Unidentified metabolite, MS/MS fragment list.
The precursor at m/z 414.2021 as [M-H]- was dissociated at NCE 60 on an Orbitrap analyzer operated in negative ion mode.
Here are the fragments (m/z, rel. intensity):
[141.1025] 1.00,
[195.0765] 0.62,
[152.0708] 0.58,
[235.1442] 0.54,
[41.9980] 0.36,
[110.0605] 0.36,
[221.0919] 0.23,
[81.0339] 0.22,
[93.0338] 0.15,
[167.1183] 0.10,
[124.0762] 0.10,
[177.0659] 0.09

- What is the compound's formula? C22H29N3O5
- What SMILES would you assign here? C(=O)(CC1CCN(C(=O)c2[nH]c(C)c(C(=O)OC)c2C)CC1)NCc1ccc(C)o1
